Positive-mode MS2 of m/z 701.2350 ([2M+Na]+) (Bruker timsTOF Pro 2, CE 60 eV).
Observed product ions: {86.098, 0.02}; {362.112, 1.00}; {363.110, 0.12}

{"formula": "C18H17N3O4", "groups": "ester; amide; lactam; methoxy; aniline nitrogen; benzene ring", "smiles": "COC(=O)c1cccc(NCC(=O)N2CC(=O)Nc3ccccc32)c1"}
